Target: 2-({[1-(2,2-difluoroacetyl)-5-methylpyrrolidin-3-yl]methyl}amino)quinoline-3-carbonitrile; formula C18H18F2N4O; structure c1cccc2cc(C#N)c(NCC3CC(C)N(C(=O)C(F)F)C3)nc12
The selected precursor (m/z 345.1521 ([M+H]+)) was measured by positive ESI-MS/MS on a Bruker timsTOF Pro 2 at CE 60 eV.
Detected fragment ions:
peak  Mass  Rel. Int. %
1  77.039  6
2  79.055  19
3  81.070  15
4  98.097  6
5  108.026  2
6  126.035  8
7  128.050  24
8  153.046  100
9  155.061  30
10  169.064  3
11  170.072  19
12  182.072  55
13  193.077  3
14  194.074  4
15  208.087  3
16  220.088  2
